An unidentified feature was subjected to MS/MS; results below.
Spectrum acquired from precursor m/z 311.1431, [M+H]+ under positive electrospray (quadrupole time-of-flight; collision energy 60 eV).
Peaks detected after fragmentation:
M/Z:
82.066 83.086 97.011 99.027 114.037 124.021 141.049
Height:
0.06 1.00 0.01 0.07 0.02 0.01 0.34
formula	C15H22N2O3S
smiles	O=C(Nc1nc(C(=O)OC)c(C(C)C)s1)C1(C)CCCC1
name	methyl 2-(1-methylcyclopentaneamido)-5-(propan-2-yl)-1,3-thiazole-4-carboxylate
